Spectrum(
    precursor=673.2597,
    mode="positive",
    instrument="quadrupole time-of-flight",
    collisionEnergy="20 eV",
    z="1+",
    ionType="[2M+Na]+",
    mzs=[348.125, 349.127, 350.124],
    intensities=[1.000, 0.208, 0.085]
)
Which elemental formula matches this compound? C16H23NO4S. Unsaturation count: 6.
